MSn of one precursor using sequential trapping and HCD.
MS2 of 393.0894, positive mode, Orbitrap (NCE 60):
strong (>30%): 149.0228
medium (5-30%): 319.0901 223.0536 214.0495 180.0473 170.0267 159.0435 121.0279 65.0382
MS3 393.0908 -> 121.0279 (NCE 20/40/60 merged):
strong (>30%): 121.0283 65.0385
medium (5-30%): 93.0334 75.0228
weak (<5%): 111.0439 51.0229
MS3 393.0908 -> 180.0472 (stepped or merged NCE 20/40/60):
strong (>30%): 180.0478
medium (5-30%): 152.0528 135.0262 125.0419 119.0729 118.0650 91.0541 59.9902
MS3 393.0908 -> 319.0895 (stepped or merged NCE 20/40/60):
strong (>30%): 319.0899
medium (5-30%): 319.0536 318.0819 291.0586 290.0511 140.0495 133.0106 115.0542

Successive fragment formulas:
C21H17N2O4S+ -(C14H12N2O2S)-> C7H5O2+
C21H17N2O4S+ -(C2H2O3)-> C19H15N2OS+
What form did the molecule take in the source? [M+H]+. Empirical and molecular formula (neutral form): C21H16N2O4S. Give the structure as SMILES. O=C(O)c1cccc(-c2ccc(-c3nc4sc5c(c4c(=O)[nH]3)CCCC5)o2)c1.
